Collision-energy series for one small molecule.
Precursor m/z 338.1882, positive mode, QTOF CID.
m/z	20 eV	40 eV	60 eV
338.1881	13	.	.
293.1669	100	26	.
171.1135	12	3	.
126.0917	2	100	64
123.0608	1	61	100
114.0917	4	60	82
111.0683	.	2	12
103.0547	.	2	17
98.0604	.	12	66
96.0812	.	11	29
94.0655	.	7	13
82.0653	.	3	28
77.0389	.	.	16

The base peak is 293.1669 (C16H22FN2O2+) when the collision energy is low and 123.0608 (C8H8F+) when it is high.
Question: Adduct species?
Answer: [M+H]+
Question: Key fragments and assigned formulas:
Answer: 293.1669 C16H22FN2O2+; 171.1135 C8H15N2O2+; 126.0917 C7H12NO+; 123.0608 C8H8F+; 114.0917 C6H12NO+; 111.0683 C6H9NO+; 103.0547 C8H7+; 98.0604 C5H8NO+
Question: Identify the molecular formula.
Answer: C17H24FN3O3
Question: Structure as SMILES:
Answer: COCC1(C(N)=O)CCCN1CC(=O)NCc1ccc(C)c(F)c1
